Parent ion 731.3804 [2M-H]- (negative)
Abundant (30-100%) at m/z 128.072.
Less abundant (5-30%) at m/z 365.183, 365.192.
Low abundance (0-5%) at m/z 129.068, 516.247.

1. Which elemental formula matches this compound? C22H26N2O3
2. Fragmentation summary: 128.072 C6H10NO2-
3. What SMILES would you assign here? O=C(O)C1CCN(C(=O)NCCC(c2ccccc2)c2ccccc2)CC1
4. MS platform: Bruker timsTOF Pro 2
5. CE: 40 eV
6. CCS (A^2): 272.1
